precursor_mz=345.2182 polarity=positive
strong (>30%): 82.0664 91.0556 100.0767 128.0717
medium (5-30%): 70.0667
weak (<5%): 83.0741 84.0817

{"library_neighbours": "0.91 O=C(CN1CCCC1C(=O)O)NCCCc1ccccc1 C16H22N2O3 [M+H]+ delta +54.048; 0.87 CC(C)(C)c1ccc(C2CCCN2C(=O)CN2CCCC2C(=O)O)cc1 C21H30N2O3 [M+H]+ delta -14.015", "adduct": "[M+H]+", "formula": "C20H28N2O3", "fragments": "128.0717 C6H10NO2+; 100.0767 C5H10NO+; 91.0556 C7H7+; 84.0817 C5H10N+; 83.0741 C5H9N+; 82.0664 C5H8N+; 70.0667 C4H8N+", "smiles": "O=C(CN1CCCC1C(=O)O)NCC1(c2ccccc2)CCCCC1", "name": "1-({[(1-phenylcyclohexyl)methyl]carbamoyl}methyl)pyrrolidine-2-carboxylic acid", "instrument": "Bruker timsTOF Pro 2", "collision_energy": "60 eV", "ccs": "185.6"}
